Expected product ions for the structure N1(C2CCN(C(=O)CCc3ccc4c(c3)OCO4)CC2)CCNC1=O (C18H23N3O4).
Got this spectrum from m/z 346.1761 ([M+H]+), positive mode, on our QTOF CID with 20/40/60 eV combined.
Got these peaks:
77.0388|45 C6H5+
79.0546|24 C6H7+
84.0812|530 C5H10N+
87.0554|48 C3H7N2O+
105.0337|31 C7H5O+
125.0715|60 C6H9N2O+
135.0450|794 C8H7O2+
149.0602|21 C9H9O2+
153.1036|66 C8H13N2O+
170.1297|999 C8H16N3O+
260.1285|29 C15H18NO3+
346.1764|876 C18H24N3O4+
